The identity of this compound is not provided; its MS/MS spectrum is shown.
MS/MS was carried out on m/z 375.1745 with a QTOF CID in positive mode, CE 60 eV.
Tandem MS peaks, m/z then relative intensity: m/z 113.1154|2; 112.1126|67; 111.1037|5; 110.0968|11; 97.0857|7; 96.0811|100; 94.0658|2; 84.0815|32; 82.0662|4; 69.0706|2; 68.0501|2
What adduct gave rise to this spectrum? [M+H]+
Elemental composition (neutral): C20H26N2O3S
Notes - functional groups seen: methoxy, tertiary amine, aniline nitrogen, sulfonamide, benzene ring, piperidine
Assigned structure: CCN1CCC(N(c2ccccc2)S(=O)(=O)c2ccccc2OC)CC1
